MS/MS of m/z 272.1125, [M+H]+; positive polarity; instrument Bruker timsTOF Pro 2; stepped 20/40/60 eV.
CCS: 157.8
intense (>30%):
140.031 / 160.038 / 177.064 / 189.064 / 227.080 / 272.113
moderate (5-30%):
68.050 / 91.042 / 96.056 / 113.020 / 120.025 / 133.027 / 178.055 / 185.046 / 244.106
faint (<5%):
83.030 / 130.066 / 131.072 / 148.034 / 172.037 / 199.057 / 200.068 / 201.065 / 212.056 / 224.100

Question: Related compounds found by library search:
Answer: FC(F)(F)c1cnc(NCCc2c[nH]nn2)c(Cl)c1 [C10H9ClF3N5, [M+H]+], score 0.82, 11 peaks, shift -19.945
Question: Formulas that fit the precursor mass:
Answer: C12H17NO6 (-1.3 ppm), C11H12F3N5 (+2.7 ppm), C13H21NOS2 (-4.5 ppm), C13H13N5O2 (-6.3 ppm); 20 CHNOPSFCl formulas within 10 ppm
Question: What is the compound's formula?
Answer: C11H12F3N5
Question: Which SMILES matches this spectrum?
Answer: c1(C)cc(C(F)(F)F)cnc1NCCc1c[nH]nn1
